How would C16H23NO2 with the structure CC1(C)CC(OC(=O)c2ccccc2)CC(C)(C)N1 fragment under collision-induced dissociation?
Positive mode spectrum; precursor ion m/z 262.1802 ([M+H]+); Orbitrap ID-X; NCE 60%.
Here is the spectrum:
**tall (above 30% of base peak)** 58.0649
**medium (5-30%)** 81.0697	84.0806	105.0333
**short (below 5%)** 67.0540	79.0540	95.0853
